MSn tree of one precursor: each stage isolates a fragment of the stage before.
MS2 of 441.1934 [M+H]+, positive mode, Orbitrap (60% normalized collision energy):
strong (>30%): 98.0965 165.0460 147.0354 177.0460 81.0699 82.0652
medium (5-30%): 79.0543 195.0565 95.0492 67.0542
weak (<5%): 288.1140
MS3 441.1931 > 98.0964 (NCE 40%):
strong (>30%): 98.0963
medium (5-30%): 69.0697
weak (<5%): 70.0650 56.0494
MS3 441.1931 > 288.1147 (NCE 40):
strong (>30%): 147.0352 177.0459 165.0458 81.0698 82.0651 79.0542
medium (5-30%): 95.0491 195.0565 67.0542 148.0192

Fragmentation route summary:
C23H26FN4O4+ -(C17H14FN3O4)-> C6H12N+
C23H26FN4O4+ -(C8H11NO2)-> C15H15FN3O2+
Which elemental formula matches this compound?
C23H25FN4O4
Structure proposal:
COc1ccc(NC(=O)N2CCC(Cn3cnc4cc(F)ccc4c3=O)CC2)c(OC)c1
